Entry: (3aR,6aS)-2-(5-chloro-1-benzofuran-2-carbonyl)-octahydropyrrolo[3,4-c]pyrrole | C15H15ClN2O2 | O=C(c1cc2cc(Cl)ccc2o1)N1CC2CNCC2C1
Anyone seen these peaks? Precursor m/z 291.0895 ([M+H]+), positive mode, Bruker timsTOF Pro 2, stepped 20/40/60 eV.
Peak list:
[111.0926/4.4 <C6H11N2+>|123.0006/41.6 <C7H4Cl+>|125.0161/4.5 <C7H6Cl+>|139.0875/2.9 <C7H11N2O+>|165.0111/4.4|178.9905/56.9 <C9H4ClO2+>|181.0062/7.9 <C9H6ClO2+>|273.0797/5.3 <C15H14ClN2O+>|291.0902/100.0 <C15H16ClN2O2+>]
Ion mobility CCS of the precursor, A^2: 170.2
